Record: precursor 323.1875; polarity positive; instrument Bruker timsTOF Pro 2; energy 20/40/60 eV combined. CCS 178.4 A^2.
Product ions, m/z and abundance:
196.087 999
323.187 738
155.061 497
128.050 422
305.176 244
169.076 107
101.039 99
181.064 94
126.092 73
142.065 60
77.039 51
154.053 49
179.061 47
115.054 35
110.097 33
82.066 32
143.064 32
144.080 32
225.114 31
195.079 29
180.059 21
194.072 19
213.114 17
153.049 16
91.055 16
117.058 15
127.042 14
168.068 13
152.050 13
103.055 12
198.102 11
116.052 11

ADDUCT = [M+H]+
NEUTRAL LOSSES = H2O (water) to 305.176
FORMULA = C19H22N4O
SMILES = Cc1nn(-c2ccccc2)c(CN2CCC3CCC(O)C32)c1C#N
